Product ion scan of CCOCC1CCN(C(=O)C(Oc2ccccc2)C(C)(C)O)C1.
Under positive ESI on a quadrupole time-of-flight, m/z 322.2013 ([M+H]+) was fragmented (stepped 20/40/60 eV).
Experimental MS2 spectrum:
strong (>30%): 156.103 210.150
medium (5-30%): 82.066 83.050 84.082 91.055 110.061 112.076 128.070 130.123 136.113 147.081 152.108 160.053 175.076 182.155 246.150 304.192 322.202
weak (<5%): 119.086
Collision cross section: 172.1
